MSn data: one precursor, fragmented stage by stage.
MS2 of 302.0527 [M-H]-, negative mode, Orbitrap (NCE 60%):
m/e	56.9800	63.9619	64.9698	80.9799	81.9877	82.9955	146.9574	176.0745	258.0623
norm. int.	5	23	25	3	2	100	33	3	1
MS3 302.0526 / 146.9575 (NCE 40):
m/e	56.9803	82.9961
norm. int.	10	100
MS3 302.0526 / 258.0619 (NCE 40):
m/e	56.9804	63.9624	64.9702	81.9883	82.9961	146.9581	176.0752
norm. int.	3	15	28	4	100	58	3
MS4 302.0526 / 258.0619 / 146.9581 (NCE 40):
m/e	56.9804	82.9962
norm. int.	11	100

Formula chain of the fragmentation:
C12H16NO4S2-, minus C8H13NO2 gives C4H3O2S2-
C12H16NO4S2-, minus CO2 gives C11H16NO2S2-, minus C7H13N gives C4H3O2S2-
{"formula": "C12H17NO4S2", "smiles": "CC1CCCN(S(=O)(=O)c2csc(C(=O)O)c2)CC1"}
